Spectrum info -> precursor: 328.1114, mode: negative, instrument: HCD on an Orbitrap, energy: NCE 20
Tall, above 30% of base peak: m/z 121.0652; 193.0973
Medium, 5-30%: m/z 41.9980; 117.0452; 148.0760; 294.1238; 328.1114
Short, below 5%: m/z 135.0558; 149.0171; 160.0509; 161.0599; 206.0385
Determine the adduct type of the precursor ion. [M-H]-. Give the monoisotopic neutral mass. 329.1198. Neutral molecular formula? C17H19N3O2S. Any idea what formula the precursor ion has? C17H18N3O2S-. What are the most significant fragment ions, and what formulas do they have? 193.0973 C10H13N2O2-; 121.0652 C8H9O-; 41.9980 CNO-. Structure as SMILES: Cc1ccc(C)c(OCC(=O)NNC(=S)Nc2ccccc2)c1. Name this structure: 2-[(2,5-dimethylphenoxy)acetyl]-N-phenylhydrazinecarbothioamide.
